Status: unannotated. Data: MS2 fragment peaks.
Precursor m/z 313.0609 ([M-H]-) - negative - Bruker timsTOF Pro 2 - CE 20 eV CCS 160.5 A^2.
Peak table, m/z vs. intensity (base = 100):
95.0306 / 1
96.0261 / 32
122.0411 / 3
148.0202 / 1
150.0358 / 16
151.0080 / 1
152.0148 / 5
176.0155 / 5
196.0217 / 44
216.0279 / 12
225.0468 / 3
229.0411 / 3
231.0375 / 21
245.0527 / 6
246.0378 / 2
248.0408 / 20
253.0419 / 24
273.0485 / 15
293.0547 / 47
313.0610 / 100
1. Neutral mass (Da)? 314.0678
2. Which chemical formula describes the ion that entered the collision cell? C14H9F4N2O2-
3. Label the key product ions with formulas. 293.0547 C14H8F3N2O2-, 253.0419 C14H6FN2O2-, 196.0217 C9H4F2NO2-
4. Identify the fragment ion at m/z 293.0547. C14H8F3N2O2-
5. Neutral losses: FH (hydrogen fluoride) to 293.0547
6. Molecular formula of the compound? C14H10F4N2O2
7. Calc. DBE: 9
8. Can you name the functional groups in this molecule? amide; benzene ring; pyridine; aryl fluoride
9. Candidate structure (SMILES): O=C(Nc1ccc(F)cc1OCC(F)F)c1ccncc1F
